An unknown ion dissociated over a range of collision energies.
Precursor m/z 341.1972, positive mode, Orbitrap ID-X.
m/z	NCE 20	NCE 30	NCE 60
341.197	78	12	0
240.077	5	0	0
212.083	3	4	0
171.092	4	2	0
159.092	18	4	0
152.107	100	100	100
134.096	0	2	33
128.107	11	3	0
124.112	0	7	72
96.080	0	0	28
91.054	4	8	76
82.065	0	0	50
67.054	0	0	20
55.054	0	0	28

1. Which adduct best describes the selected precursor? [M+H]+
2. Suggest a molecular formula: C19H24N4O2
3. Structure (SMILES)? CNC(=O)c1cc2cc(NC(=O)C3CCN(C4CC4)CC3)ccc2[nH]1
